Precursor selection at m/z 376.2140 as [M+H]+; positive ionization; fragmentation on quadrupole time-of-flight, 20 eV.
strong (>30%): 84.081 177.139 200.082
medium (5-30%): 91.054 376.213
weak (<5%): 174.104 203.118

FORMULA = C22H25N5O
SMILES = O=C(Nc1ccn(Cc2ccccc2)n1)N1CCCC(Nc2ccccc2)C1
